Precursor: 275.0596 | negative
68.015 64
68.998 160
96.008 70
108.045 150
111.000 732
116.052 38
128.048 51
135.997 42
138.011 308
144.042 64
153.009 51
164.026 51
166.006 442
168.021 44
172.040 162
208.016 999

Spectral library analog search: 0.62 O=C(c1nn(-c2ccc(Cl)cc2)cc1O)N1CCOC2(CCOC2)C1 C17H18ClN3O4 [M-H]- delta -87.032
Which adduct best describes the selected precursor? [M-H]-
Monoisotopic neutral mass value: 276.0666
Molecular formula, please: C14H13ClN2O2
Annotated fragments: 166.006 C8H5ClNO-; 138.011 C7H5ClN-; 111.000 C6H4Cl-
Q: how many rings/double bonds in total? 9
Tentative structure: O=C(NCc1ccc(Cl)cc1)c1conc1C1CC1
Name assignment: N-[(4-chlorophenyl)methyl]-3-cyclopropyl-1,2-oxazole-4-carboxamide
MS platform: Bruker timsTOF Pro 2
Collision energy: 40 eV
CCS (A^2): 165.6
